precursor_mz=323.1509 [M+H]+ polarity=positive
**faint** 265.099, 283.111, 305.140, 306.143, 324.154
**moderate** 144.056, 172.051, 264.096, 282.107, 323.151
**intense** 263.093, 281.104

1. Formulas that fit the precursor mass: C18H18N4O2 (+2.0 ppm), C18H26OS2 (+3.5 ppm), C13H16F2N8 (-9.2 ppm); 39 CHNOPSFCl formulas within 10 ppm
2. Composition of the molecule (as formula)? C18H18N4O2
3. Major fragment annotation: 281.104 C15H13N4O2+; 263.093 C15H11N4O+; 172.051 C9H6N3O+
4. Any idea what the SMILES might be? CC(C)Oc1ccccc1NC(=O)c1cc(-n2cccn2)ccn1
5. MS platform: Bruker timsTOF Pro 2
6. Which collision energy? 20 eV
7. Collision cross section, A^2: 176.4
